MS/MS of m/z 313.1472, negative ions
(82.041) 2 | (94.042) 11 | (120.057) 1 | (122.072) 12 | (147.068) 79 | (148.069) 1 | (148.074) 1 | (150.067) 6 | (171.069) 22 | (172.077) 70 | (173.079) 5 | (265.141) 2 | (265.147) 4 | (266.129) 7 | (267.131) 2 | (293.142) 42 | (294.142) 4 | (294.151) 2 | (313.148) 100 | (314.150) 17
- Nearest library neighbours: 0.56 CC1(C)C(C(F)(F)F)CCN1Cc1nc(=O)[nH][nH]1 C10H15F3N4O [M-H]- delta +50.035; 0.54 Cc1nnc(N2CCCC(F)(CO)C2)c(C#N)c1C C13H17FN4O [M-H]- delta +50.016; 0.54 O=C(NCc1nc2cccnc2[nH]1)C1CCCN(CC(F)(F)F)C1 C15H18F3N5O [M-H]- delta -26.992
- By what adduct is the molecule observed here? [M-H]-
- Anyone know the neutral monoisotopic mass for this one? 314.1543
- Formulas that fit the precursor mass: C17H19FN4O (+0.6 ppm), C13H24F2O6 (+1.2 ppm), C15H24FN2O2P (-4.7 ppm), C11H21F3N4O3 (-6.7 ppm), C9H20F2N6O4 (+9.8 ppm); 33 CHNOPSFCl formulas within 10 ppm
- Formula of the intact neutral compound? C17H19FN4O
- Resolved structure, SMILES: O=C(NCc1ccc(C2CC2)cc1F)C1CCc2nncn2C1
- Instrument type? Bruker timsTOF Pro 2
- Which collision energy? 20 eV
- Collision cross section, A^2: 183.8
